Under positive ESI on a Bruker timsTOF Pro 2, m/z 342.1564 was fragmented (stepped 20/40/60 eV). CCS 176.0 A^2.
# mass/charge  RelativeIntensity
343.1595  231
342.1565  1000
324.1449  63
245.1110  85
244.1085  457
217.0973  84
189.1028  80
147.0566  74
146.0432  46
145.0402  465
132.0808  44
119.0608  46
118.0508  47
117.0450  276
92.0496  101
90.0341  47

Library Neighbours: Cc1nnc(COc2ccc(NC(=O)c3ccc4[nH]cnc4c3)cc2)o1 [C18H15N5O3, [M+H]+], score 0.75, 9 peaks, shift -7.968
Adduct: [M+H]+
Candidate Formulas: C17H19N5O3 (+1.0 ppm), C11H24ClN5O5 (+7.4 ppm), C12H25F2N5S2 (-8.3 ppm); 44 CHNOPSFCl formulas within 10 ppm
Formula: C17H19N5O3
Fragments: 244.1085 C13H14N3O2+; 147.0566 C8H7N2O+; 145.0402 C8H5N2O+; 117.0450 C7H5N2+; 92.0496 C6H6N+
Smiles: Cc1noc(CC2(O)CCCN(C(=O)c3ccc4cncn4c3)C2)n1
Name: 1-{imidazo[1,5-a]pyridine-6-carbonyl}-3-[(3-methyl-1,2,4-oxadiazol-5-yl)methyl]piperidin-3-ol
